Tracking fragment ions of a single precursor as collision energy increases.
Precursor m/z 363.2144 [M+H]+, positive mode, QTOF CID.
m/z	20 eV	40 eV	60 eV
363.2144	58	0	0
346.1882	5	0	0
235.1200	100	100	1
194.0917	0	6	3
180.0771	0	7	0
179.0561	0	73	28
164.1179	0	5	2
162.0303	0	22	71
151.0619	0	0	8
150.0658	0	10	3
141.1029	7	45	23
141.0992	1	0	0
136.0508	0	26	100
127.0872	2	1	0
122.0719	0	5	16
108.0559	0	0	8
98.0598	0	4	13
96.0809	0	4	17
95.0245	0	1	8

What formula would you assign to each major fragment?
235.1200 C11H15N4O2+, 179.0561 C7H7N4O2+, 162.0303 C7H4N3O2+, 141.1029 C7H13N2O+, 98.0598 C5H8NO+, 96.0809 C6H10N+
Identify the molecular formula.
C17H26N6O3
Enter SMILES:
CCCCn1c(=O)[nH]c(=O)c2c1nc(CN1CCC(C(N)=O)CC1)n2C
Which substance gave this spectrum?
1-[(3-butyl-7-methyl-2,6-dioxo-2,3,6,7-tetrahydro-1H-purin-8-yl)methyl]piperidine-4-carboxamide
